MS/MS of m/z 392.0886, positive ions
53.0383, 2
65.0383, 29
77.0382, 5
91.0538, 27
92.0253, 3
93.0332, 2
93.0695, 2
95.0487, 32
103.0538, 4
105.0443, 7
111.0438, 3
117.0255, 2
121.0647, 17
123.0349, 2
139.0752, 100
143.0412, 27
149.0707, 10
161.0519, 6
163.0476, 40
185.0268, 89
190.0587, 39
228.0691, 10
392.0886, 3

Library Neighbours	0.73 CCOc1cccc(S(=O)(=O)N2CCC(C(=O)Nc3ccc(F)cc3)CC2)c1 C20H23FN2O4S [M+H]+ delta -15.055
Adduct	[M+H]+
Candidate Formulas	C15H16F3N3O4S (-0.1 ppm), C17H20ClF2NO3S (-1.9 ppm), C14H15F2N3O8 (-3.6 ppm); 92 CHNOPSFCl formulas within 5 ppm
Formula	C15H16F3N3O4S
Precursor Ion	C15H17F3N3O4S+
Diagnostic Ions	77.0382 = phenyl
Smiles	c1ccc(S(=O)(=O)NC(=O)C(C)n2ccc(C(F)(F)F)n2)cc1OCC
Instrument	Orbitrap ID-X
Collision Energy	merged NCE 15/20/60
